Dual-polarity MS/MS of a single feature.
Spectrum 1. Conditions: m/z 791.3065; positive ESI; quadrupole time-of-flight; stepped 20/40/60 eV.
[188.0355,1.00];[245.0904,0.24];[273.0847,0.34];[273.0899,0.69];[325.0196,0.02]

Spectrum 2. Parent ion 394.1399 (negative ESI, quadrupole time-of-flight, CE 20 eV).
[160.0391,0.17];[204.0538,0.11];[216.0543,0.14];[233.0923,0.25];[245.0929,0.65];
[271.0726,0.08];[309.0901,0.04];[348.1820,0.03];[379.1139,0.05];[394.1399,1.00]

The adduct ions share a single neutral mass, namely 395.1496 from 791.3065 as [2M+H]+; 395.1472 from 394.1399 as [M-H]-.
Question: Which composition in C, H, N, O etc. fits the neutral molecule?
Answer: C21H21N3O5
Question: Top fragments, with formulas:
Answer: from the [2M+H]+ precursor, 245.0904 C13H13N2O3+; 188.0355 C10H6NO3+
Question: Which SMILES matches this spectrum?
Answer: CCN(CC(=O)Nc1ccc(OC)cc1)C(=O)c1ccc2c(c1)C(=O)N(C)C2=O
